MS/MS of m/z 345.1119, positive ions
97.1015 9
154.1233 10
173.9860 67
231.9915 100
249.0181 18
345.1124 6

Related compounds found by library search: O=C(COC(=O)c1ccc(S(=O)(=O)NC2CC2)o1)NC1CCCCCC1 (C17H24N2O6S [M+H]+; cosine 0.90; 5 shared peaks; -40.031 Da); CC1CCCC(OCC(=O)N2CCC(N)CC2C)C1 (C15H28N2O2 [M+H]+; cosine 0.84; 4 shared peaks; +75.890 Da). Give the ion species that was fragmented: [M+H]+. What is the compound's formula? C14H20N2O6S. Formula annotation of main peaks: 249.0181 C7H9N2O6S+, 231.9915 C7H6NO6S+, 173.9860 C5H4NO4S+, 154.1233 C9H16NO+, 97.1015 C7H13+. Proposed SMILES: O(CC(=O)NC1CCC(C)CC1)C(=O)c1ccc(S(N)(=O)=O)o1. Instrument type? Bruker timsTOF Pro 2. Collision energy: 20 eV. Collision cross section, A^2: 193.8.
